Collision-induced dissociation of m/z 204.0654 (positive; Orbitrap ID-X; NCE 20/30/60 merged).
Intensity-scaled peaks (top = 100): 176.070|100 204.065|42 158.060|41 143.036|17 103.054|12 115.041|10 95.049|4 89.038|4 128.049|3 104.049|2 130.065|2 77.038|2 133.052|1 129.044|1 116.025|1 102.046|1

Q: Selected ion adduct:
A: [M+H]+
Q: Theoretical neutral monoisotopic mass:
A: 203.0582
Q: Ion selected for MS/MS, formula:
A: C11H10NO3+
Q: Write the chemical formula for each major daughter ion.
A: 176.070 C10H10NO2+, 158.060 C10H8NO+, 143.036 C9H5NO+
Q: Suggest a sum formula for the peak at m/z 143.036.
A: C9H5NO+
Q: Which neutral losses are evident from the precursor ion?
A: CO (carbon monoxide) to 176.070; CH2O2 (formic acid (or H2O + CO)) to 158.060
Q: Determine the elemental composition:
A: C11H9NO3
Q: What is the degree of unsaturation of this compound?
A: 8
Q: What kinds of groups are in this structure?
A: carboxylic acid; methoxy; benzene ring; pyridine
Q: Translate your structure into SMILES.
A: COc1ccc2nc(C(=O)O)ccc2c1
